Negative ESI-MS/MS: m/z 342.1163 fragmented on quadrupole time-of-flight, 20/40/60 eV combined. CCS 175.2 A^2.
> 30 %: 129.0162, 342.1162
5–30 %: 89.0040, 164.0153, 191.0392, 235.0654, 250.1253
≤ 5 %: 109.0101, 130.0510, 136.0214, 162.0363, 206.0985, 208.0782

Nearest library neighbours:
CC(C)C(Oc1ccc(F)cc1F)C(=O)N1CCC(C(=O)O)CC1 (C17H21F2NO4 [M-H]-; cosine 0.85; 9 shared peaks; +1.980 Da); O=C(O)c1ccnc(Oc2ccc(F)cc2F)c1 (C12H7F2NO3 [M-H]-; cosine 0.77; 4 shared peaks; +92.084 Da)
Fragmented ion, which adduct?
[M-H]-
Formula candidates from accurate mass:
C16H19F2NO5 (+1.3 ppm), C14H16F3N5O2 (-5.9 ppm), C13H19FN5O3P (+7.6 ppm), C9H19F6N5S (-8.6 ppm); 65 CHNOPSFCl formulas within 10 ppm
State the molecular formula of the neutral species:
C16H19F2NO5
Interpreted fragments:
235.0654 C12H10FNO3-; 164.0153 C8H3FNO2-; 129.0162 C6H3F2O-
SMILES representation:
CC(C)C(Oc1ccc(F)cc1F)C(=O)N1CCOC(C(=O)O)C1
